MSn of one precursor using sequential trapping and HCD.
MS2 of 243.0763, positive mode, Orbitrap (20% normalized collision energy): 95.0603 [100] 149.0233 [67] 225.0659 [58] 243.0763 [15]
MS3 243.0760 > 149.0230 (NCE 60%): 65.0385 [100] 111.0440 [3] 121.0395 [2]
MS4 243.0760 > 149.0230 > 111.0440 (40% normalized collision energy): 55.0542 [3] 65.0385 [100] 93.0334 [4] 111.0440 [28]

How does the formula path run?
C13H11N2O3+ -(C5H6N2)-> C8H5O3+
ADDUCT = [M+H]+
FORMULA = C13H10N2O3
SMILES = O=C(O)c1ccccc1C(=O)Nc1ccccn1
